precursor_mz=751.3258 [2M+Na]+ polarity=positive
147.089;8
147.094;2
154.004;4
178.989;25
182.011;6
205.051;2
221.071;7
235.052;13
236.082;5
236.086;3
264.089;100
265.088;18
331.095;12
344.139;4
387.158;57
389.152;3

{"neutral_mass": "364.1681", "formula": "C16H24N6O2S", "precursor_ion": "C32H48N12NaO4S2+", "smiles": "n1nnc(SCC(=O)Nc2cc(C(C)(C)C)no2)n1C1CCCCC1", "instrument": "Bruker timsTOF Pro 2", "collision_energy": "60 eV", "ccs": "266.3"}
